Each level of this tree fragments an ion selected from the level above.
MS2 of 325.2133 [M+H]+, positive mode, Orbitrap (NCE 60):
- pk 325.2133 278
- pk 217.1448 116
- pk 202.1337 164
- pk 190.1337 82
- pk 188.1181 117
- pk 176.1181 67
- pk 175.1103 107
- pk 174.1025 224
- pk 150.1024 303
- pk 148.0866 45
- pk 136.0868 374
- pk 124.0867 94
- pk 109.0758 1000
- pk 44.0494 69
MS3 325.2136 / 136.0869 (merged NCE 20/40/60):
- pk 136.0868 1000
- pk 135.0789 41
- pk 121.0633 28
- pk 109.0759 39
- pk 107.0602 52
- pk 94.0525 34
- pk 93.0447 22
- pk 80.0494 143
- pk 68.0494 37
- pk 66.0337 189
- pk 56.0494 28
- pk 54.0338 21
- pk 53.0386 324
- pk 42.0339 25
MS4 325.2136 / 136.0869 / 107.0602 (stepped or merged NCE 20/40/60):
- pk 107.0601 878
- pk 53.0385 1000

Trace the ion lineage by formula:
C18H25N6+, minus C11H15N3 gives C7H10N3+, minus CH3N gives C6H7N2+
{"formula": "C18H24N6", "smiles": "CCc1cc(N2CC3CN(c4ncnc(C)c4C)CC3C2)ncn1"}
